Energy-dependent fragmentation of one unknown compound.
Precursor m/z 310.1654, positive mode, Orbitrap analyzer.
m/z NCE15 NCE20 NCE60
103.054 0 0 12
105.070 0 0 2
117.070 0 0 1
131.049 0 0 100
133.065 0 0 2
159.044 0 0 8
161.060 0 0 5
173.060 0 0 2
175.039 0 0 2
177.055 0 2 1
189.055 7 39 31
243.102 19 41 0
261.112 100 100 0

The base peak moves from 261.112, C15H17O4+, at the lowest energy to 131.049, C9H7O+, at the highest.
Which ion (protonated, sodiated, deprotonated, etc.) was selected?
[M+NH4]+
Composition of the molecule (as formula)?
C16H20O5
Q: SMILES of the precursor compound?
COc1ccc2ccc(=O)oc2c1CC(O)C(C)(C)OC
So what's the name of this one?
8-(2-hydroxy-3-methoxy-3-methylbutyl)-7-methoxychromen-2-one
Reported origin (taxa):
Murraya paniculata
